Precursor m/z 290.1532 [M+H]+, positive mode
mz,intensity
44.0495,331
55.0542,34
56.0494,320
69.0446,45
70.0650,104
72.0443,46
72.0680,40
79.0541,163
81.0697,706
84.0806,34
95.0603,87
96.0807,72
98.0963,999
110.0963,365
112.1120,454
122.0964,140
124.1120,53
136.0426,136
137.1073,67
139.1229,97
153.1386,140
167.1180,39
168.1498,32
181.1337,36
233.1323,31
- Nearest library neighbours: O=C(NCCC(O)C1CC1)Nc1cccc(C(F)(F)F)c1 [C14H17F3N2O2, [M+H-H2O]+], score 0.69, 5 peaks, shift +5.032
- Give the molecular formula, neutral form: C12H23N3O3S
- Best-matching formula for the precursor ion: C12H24N3O3S+
- Determine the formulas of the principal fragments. 153.1386 C9H17N2+, 112.1120 C7H14N+, 110.0963 C7H12N+, 98.0963 C6H12N+, 81.0697 C6H9+, 79.0541 C6H7+, 56.0494 C3H6N+, 44.0495 C2H6N+
- Molecular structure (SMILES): CCS(=O)(=O)NCCN1CC(=O)NC2CCCCC21
- Instrument: Orbitrap ID-X
- Energy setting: NCE 60
